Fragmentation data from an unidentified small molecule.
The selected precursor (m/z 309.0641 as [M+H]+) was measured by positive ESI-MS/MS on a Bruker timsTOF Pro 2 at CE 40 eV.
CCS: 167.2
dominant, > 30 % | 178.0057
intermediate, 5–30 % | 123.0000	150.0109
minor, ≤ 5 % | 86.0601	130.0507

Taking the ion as [M+H]+, the neutral mass is 309.0641 - 1.0073 = 308.0568 Da.
Mass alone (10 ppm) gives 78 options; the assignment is C14H13ClN2O4, error +1.4 ppm, RDBE 9.
My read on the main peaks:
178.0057 C9H5ClNO+, loss of C5H9NO3
150.0109 C8H5ClN+, loss of C6H9NO4
86.0601 C4H8NO+, loss of C10H6ClNO3
Fragment-to-structure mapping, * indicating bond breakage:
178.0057 *C(=O)c1cc2cc(Cl)ccc2[nH]1
150.0109 *c1cc2cc(Cl)ccc2[nH]1
86.0601 *C1CN(*)CCO1
It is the C14H13ClN2O4 compound drawn as O=C(O)C1CN(C(=O)c2cc3cc(Cl)ccc3[nH]2)CCO1.
